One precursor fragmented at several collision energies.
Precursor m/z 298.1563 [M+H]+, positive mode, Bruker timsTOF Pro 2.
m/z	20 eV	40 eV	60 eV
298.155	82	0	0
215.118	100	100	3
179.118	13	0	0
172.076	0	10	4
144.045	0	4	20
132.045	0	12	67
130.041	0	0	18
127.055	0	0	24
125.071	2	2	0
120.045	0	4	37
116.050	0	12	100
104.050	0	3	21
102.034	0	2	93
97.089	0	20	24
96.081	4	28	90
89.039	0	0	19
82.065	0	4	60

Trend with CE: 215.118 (C13H15N2O+) dominant early, 116.050 (C8H6N+) dominant late.
1. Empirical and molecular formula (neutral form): C17H19N3O2
2. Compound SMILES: Cc1cc(CN2CCC(Oc3ccc(C#N)cc3)CC2)no1
3. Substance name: 4-({1-[(5-methyl-1,2-oxazol-3-yl)methyl]piperidin-4-yl}oxy)benzonitrile
